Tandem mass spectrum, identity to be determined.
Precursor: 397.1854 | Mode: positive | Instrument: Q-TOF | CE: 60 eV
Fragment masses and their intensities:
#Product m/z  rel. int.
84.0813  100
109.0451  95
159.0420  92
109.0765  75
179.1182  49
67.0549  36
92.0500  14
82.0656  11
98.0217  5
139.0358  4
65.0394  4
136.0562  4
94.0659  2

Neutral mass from [M+H]+: 397.1854 - 1.0073 = 396.1781 Da.
formula_candidates=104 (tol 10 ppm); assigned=C19H23F3N4O2; error=+2.1 ppm; rdbe=9
So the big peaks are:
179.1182 C10H15N2O+, loss of C9H9F3N2O
159.0420 C8H6F3+, loss of C11H18N4O2
139.0358 C8H5F2+, loss of C11H19FN4O2
109.0765 C6H9N2+, loss of C13H15F3N2O2
98.0217 C2H3F3N+, loss of C17H21N3O2
92.0500 C6H6N+, loss of C13H18F3N3O2
84.0813 C5H10N+, loss of C14H14F3N3O2
82.0656 C5H8N+, loss of C14H16F3N3O2
67.0549 C5H7+, loss of C14H17F3N4O2
These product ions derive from CC(C)c1nc(C2(NC(=O)NC(c3ccccc3)C(F)(F)F)CCCC2)no1, molecular formula C19H23F3N4O2.
